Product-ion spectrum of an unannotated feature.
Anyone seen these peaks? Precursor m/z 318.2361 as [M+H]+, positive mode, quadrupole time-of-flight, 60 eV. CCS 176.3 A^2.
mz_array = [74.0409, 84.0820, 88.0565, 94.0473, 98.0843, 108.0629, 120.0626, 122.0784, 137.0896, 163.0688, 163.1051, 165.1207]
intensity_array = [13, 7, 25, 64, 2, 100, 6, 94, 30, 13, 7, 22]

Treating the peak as [M+H]+ leaves a neutral of 318.2361 - 1.0073 = 317.2288 Da.
7 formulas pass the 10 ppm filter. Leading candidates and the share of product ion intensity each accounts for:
C11H27N9O2 +0.2 ppm, 12%
C18H33ClFN +0.8 ppm, 13%
C16H29F2N3O +3.0 ppm, 98%
C19H28FN3 +6.6 ppm, 11%
C9H26F3N9 +7.9 ppm, 81%
Peak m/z 163.0688 is consistent with C6H9F2N2O+, a subformula of C16H29F2N3O but not of C9H26F3N9.
Consensus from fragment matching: C16H29F2N3O (+3.0 ppm error, RDBE 3).
Main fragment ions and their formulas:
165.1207 C7H15F2N2+, loss of C9H15NO
137.0896 C5H11F2N2+, loss of C11H19NO
122.0784 C5H10F2N+, loss of C11H20N2O
108.0629 C4H8F2N+, loss of C12H22N2O
94.0473 C3H6F2N+, loss of C13H24N2O
88.0565 C4H7FN+, loss of C12H23FN2O
74.0409 C3H5FN+, loss of C13H25FN2O
Fragment-to-structure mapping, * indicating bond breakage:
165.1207 *N1CCCN(CC(F)F)CC1
The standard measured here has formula C16H29F2N3O and structure CC1(C)CCCCC1NC(=O)N1CCCN(CC(F)F)CC1.
